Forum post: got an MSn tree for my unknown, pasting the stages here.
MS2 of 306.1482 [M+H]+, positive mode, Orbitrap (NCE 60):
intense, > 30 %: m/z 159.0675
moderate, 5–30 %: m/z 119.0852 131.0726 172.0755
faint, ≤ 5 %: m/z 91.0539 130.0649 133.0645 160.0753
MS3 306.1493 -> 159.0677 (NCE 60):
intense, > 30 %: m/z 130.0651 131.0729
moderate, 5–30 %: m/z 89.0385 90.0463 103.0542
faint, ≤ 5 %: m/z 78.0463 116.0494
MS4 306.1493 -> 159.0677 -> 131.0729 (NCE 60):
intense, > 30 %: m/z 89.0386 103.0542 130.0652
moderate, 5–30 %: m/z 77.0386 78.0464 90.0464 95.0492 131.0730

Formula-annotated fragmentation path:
C20H20NO2+ -(C10H11O)-> C10H9NO+ -(CO)-> C9H9N+
- Which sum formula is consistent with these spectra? C20H19NO2
- SMILES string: c1cc(C(=O)COc2cccc3ccc(C)nc23)cc(C)c1C
- Chemical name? 1-(3,4-dimethylphenyl)-2-[(2-methyl-8-quinolinyl)oxy]ethanone
